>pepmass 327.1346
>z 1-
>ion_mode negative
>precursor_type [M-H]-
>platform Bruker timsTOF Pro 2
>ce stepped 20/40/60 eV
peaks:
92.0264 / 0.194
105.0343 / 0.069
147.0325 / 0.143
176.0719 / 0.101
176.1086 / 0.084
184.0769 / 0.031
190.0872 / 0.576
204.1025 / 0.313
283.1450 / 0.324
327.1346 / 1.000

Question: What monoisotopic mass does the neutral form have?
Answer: 328.1423
Question: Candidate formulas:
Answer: C18H20N2O4 (-1.3 ppm), C12H29N2O2PS2 (+3.3 ppm), C13H26ClFN2O2S (+9.5 ppm), C18H20F4O (-9.6 ppm); 52 CHNOPSFCl formulas within 10 ppm
Question: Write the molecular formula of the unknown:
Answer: C18H20N2O4
Question: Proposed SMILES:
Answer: CC(C)C(NC(=O)c1cccc(OCc2cccnc2)c1)C(=O)O
